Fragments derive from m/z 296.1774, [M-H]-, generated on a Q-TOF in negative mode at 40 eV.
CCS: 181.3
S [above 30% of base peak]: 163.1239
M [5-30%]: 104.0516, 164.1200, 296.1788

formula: C18H23N3O
precursor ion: C18H22N3O-
fragments: 163.1239 C10H15N2-; 104.0516 C7H6N-
smiles: Cc1ccc(CN(C)C)cc1NC(=O)CCc1ccncc1
